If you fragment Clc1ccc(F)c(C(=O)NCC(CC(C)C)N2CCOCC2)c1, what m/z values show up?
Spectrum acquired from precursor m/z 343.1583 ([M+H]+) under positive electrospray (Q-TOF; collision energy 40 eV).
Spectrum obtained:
abundant (> 30 %): 156.9856 [C7H3ClFO+]
less abundant (5–30 %): 174.0124 [C7H6ClFNO+], 83.0859 [C6H11+]
low abundance (≤ 5 %): 186.0121 [C8H6ClFNO+], 256.0901 [C13H16ClFNO+], 88.0759 [C4H10NO+]
CCS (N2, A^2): 183.1
